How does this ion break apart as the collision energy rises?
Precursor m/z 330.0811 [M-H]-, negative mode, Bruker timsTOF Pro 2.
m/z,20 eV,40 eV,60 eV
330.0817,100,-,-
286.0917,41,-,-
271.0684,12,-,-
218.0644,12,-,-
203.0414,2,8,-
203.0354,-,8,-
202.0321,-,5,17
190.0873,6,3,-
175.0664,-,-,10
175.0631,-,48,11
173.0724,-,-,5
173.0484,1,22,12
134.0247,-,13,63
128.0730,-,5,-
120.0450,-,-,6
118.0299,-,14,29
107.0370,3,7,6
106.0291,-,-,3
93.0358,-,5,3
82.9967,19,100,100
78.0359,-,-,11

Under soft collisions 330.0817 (C17H16NO4S-) leads; under hard collisions 82.9967 (C4H3S-) leads.
Fragments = 286.0917 C16H16NO2S-, 271.0684 C15H13NO2S-, 218.0644 C12H12NOS-, 202.0321 C11H8NOS-, 175.0631 C10H9NO2-, 173.0484 C10H7NO2-, 118.0299 C7H4NO-, 82.9967 C4H3S-
Formula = C17H17NO4S
Smiles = N(Cc1cccs1)(C(=O)C1CC1C(=O)O)c1ccc(OC)cc1
